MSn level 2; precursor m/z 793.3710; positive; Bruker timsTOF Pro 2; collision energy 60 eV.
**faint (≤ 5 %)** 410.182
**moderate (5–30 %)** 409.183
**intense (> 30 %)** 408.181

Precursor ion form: [2M+Na]+. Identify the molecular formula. C20H24FN5O2. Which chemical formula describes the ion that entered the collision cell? C40H48F2N10NaO4+.
